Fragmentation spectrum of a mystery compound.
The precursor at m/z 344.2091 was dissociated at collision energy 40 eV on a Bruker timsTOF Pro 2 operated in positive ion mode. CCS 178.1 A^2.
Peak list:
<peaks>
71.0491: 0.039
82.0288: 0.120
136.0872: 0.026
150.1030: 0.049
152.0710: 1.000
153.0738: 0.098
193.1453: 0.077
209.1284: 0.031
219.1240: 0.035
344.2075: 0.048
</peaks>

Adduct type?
[M+H]+
What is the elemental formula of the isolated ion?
C18H26N5O2+
Formula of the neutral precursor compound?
C18H25N5O2
Substructure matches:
amide; aniline nitrogen
Enter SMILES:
Cc1ccc(N2CCCN(C(=O)c3c(C)noc3C(C)C)CC2)nn1
